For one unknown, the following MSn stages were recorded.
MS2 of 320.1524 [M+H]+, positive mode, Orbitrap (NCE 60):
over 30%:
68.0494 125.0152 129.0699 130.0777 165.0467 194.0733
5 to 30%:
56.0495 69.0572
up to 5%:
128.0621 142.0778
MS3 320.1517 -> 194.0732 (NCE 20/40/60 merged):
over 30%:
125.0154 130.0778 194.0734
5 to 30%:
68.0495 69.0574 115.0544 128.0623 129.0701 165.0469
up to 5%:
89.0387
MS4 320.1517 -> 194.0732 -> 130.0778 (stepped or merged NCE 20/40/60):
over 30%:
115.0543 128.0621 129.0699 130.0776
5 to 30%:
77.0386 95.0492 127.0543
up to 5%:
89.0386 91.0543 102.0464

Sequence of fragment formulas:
C17H23ClN3O+ -(C6H10N2O)-> C11H13ClN+ -(CH3ClN)-> C10H10+
{"formula": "C17H22ClN3O", "smiles": "CC(C)(C)c1nnc(CN2CCCC2c2ccccc2Cl)o1"}
